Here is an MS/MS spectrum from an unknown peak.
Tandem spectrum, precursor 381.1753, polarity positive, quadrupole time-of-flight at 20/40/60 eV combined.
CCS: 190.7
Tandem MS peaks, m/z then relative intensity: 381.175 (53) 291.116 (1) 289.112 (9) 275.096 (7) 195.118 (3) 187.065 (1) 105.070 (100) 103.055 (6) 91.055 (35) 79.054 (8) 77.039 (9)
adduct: [M+H]+
formula: C21H24N4OS
smiles: Cc1cccc(CSc2nnc(N3CCOCC3)n2Cc2ccccc2)c1
